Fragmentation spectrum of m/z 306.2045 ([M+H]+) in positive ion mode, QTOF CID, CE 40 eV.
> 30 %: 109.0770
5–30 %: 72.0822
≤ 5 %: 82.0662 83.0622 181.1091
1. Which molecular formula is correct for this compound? C14H23N7O
2. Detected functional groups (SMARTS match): tertiary amine, urea, pyrazole
3. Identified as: 3-{1-[2-(dimethylamino)ethyl]-1H-pyrazol-4-yl}-1-[1-(1-methyl-1H-pyrazol-4-yl)ethyl]urea
4. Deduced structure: CC(NC(=O)Nc1cnn(CCN(C)C)c1)c1cnn(C)c1
